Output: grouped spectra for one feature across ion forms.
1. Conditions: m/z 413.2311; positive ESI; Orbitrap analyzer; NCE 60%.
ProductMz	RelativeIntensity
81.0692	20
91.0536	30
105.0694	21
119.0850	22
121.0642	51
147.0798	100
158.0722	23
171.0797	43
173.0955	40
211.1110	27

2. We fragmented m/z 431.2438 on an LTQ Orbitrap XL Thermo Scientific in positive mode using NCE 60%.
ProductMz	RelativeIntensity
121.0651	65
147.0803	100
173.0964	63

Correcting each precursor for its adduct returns 430.2344 from 413.2311 as [M+H-H2O]+; 430.2365 from 431.2438 as [M+H]+.
Chemical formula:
C25H34O6
Key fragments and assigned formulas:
from the [M+H]+ precursor, 173.0964 C12H13O+, 147.0803 C10H11O+, 121.0651 C8H9O+
Suggested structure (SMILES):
CCCC1OC2CC3C4CCC5=CC(=O)C=CC5(C)C4C(O)CC3(C)C2(C(=O)CO)O1
Name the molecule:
budesonide
